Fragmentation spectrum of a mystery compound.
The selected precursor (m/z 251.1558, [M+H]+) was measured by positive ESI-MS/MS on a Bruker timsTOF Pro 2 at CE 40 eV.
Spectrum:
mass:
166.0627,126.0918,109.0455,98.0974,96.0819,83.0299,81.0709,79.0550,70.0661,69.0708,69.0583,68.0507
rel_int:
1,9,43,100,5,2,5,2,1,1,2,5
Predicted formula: C14H19FN2O. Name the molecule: 3-ethyl-N-[(4-fluorophenyl)methyl]pyrrolidine-3-carboxamide. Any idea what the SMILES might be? c1(CNC(=O)C2(CC)CCNC2)ccc(F)cc1.
